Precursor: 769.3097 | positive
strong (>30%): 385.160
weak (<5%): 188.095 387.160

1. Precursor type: [2M+H]+
2. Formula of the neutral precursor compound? C21H24N2O3S
3. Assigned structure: CCc1cc(=O)c2cc(NS(=O)(=O)c3ccc(CC(C)C)cc3)ccc2[nH]1
4. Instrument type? Bruker timsTOF Pro 2
5. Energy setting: 40 eV
6. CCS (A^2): 280.9
